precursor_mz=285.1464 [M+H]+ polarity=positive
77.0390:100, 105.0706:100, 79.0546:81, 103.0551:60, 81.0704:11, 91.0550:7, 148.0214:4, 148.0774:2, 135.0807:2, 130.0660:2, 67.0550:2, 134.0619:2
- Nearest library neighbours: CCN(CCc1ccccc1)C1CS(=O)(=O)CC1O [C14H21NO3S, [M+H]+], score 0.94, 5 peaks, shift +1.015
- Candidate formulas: C14H16N6O (+2.0 ppm), C16H22F2S (-6.7 ppm), C18H20O3 (-7.5 ppm); 26 CHNOPSFCl formulas within 10 ppm
- Formula: C14H16N6O
- Give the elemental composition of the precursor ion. C14H17N6O+
- For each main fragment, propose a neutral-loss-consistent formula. 105.0706 C8H9+; 103.0551 C8H7+; 91.0550 C7H7+; 81.0704 C6H9+; 79.0546 C6H7+; 77.0390 C6H5+
- Substructure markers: 91.0550 = benzyl/tropylium, 77.0390 = phenyl
- Canonical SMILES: COc1ccc(C)cc1CN(C)c1ccc2nnnn2n1
- Instrument: Bruker timsTOF Pro 2
- CE: 60 eV
- CCS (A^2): 167.6
